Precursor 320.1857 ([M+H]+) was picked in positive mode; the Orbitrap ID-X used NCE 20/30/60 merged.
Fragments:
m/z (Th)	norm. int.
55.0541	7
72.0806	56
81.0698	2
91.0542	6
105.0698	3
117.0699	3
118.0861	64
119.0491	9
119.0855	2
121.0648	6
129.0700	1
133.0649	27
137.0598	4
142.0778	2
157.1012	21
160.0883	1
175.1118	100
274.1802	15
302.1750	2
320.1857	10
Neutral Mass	319.1784
Precursor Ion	C18H26NO4+
Fragments	274.1802 C17H24NO2+; 175.1118 C12H15O+; 157.1012 C12H13+; 133.0649 C9H9O+; 119.0491 C8H7O+; 118.0861 C5H12NO2+; 72.0806 C4H10N+; 55.0541 C4H7+
Neutral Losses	CH2O2 (formic acid (or H2O + CO)) to 274.1802
Diagnostic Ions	91.0542 = benzyl/tropylium, 72.0806 = valine immonium
Formula	C18H25NO4
Rdbe	7
Class	Carboxylic acids and derivatives
Groups	carboxylic acid; amide; benzene ring
Smiles	CC(C)C(NC(=O)Cc1ccc2c(c1)CCC(C)(C)O2)C(=O)O
